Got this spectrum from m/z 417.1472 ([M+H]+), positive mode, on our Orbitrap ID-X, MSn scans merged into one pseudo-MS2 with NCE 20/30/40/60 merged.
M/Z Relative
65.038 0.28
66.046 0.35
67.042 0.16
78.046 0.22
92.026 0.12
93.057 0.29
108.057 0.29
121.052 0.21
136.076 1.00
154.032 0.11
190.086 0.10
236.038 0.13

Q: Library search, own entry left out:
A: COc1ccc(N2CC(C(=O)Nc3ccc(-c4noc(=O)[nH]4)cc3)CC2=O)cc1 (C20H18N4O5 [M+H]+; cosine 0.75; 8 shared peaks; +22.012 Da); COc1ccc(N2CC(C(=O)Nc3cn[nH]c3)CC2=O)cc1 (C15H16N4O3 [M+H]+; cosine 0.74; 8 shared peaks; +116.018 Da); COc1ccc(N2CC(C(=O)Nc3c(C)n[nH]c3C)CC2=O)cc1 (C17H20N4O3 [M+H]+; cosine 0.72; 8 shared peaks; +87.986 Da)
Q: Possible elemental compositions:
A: C20H26ClFO6 (-0.7 ppm), C21H24N2O5S (-1.6 ppm), C12H24ClF2N8O2P (-4.1 ppm); 96 CHNOPSFCl formulas within 5 ppm
Q: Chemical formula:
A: C21H24N2O5S
Q: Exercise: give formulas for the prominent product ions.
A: 136.076 C8H10NO+, 93.057 C6H7N+, 66.046 C5H6+
Q: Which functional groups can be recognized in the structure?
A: ester; amide; lactam; methoxy; benzene ring; thiophene
Q: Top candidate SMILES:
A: O=C(OCC)c1cc(CC)sc1NC(=O)C1CC(=O)N(c2ccc(OC)cc2)C1
Q: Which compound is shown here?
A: ethyl 5-ethyl-2-({[1-(4-methoxyphenyl)-5-oxopyrrolidin-3-yl]carbonyl}amino)thiophene-3-carboxylate
